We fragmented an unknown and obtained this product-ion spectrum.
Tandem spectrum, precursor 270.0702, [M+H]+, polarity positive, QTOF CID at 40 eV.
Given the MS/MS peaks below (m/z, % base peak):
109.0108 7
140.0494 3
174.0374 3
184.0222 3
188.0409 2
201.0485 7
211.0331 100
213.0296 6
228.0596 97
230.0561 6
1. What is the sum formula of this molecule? C14H11N3OS
2. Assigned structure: CC(=O)Nc1ccc(-c2nc3ccccc3s2)cn1
